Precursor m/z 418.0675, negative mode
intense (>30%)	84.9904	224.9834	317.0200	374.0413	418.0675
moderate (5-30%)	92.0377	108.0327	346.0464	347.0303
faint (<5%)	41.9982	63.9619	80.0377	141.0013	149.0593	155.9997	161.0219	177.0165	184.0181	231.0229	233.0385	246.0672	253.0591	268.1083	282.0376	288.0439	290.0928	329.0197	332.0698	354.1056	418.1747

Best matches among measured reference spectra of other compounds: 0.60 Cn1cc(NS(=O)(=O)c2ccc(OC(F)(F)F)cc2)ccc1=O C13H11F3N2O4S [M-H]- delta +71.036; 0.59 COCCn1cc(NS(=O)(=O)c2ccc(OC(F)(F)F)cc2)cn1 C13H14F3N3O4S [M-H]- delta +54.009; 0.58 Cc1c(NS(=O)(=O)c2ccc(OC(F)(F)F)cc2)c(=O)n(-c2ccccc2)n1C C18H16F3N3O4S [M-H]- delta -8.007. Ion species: [M-H]-. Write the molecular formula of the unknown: C16H16F3N3O5S. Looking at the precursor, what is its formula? C16H15F3N3O5S-. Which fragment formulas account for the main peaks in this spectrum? 374.0413 C14H11F3N3O4S-; 224.9834 C7H4F3O3S-; 155.9997 C5H4N2O2S-; 92.0377 C5H4N2-; 84.9904 CF3O-. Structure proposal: CC(O)CNC(=O)c1ncc(S(=O)(=O)c2ccc(OC(F)(F)F)cc2)cc1N. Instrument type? Orbitrap ID-X, MSn scans merged into one pseudo-MS2. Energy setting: NCE 20/30/40/60 merged.
